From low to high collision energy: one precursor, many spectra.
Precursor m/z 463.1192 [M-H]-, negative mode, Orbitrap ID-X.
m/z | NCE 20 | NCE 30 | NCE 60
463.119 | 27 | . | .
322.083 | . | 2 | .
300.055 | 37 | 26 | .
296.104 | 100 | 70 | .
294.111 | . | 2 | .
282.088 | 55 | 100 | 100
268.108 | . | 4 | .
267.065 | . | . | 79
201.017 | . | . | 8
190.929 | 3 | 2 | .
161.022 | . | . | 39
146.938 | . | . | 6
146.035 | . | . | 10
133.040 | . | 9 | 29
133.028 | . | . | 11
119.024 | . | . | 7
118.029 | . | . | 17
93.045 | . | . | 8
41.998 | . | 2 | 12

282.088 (C15H12N3O3-) becomes the base peak at high energy, while 296.104 (C16H14N3O3-) holds that role at low energy.
1. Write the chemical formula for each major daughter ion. 296.104 C16H14N3O3-; 282.088 C15H12N3O3-; 146.035 C7H4N3O-; 41.998 CNO-
2. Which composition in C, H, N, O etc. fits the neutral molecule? C24H21ClN4O4
3. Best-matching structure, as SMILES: COc1ccc(Cn2c(=O)c3ncccc3n(CC(=O)NCc3ccccc3Cl)c2=O)cc1
